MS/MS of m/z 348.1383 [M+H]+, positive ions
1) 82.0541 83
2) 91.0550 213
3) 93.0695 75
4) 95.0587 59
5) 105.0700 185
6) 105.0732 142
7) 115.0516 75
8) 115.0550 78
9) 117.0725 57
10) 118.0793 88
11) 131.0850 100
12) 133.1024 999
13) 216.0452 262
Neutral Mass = 347.1304
Formula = C17H21N3O3S
Fragments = 133.1024 C10H13+; 131.0850 C10H11+; 118.0793 C9H10+; 105.0700 C8H9+; 91.0550 C7H7+
Smiles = Cc1ccc(C(C)NC(=O)Nc2cc(S(C)(=O)=O)ccn2)cc1C
Instrument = Bruker timsTOF Pro 2
Collision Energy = stepped 20/40/60 eV
Ccs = 256.3
